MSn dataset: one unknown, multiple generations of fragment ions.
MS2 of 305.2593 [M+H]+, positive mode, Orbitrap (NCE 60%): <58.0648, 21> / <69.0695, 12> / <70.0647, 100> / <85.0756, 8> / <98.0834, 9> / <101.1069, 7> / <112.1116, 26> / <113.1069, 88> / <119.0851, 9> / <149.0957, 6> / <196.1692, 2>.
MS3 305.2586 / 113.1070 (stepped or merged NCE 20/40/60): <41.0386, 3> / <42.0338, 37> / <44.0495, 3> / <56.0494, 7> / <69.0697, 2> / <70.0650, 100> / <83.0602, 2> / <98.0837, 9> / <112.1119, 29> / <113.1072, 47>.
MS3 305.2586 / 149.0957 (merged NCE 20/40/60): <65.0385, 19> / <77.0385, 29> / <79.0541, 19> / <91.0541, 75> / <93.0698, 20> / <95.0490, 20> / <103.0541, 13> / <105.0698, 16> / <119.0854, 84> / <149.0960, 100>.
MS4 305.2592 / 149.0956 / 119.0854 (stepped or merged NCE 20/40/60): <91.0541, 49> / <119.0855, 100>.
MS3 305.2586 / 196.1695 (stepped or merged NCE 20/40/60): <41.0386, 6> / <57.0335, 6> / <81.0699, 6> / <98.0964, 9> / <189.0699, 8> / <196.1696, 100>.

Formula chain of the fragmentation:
C19H33N2O+, minus C13H20O gives C6H13N2+
C19H33N2O+, minus C9H20N2 gives C10H13O+, minus CH2O gives C9H11+
{"formula": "C19H32N2O", "name": "5-(4-methyl-1-piperazinyl)pentyl 2,3,6-trimethylphenyl ether", "smiles": "c1(OCCCCCN2CCN(C)CC2)c(C)ccc(C)c1C"}
